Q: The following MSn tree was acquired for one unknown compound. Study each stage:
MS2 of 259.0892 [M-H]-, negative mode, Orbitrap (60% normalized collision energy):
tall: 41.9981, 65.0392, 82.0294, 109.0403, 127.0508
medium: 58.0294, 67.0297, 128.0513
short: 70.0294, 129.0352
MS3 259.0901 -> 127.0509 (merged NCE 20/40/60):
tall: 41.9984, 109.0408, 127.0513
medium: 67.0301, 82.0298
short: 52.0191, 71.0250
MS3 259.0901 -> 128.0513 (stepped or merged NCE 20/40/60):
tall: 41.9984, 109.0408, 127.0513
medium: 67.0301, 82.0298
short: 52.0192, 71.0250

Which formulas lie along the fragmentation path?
C11H13F2N2O3- -(C6H6F2O)-> C5H7N2O2-
C11H13F2N2O3- -(C5H6FNO2)-> C6H7FNO-
1. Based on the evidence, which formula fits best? C11H14F2N2O3
2. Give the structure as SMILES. C1CC(NC(=O)C2CCC(F)(F)C2)C(=O)NC1=O
